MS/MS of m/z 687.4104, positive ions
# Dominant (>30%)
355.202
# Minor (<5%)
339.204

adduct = [2M+Na]+
formula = C19H28N2O3
precursor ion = C38H56N4NaO6+
instrument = Bruker timsTOF Pro 2
collision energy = 40 eV
ccs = 252.4
